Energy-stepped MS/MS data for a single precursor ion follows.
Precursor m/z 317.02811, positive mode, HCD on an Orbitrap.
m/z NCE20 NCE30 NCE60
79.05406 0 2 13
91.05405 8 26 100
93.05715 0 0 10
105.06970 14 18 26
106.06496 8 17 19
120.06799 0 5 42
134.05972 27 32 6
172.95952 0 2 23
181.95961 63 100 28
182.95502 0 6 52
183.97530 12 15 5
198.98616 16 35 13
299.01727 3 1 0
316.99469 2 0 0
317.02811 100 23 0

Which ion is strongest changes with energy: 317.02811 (C15H14BrN2O+) at the low end, 91.05405 (C7H7+) at the high end.
Adduct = [M+H]+
Fragments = 198.98616 C7H8BrN2+; 183.97530 C7H7BrN+; 181.95961 C7H5BrN+; 134.05972 C8H8NO+; 120.06799 C7H8N2+; 106.06496 C7H8N+; 91.05405 C7H7+; 79.05406 C6H7+
Formula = C15H13BrN2O
Name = N'-(4-bromobenzylidene)-2-phenylacetohydrazide
Smiles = c1cc(C=NNC(=O)Cc2ccccc2)ccc1Br
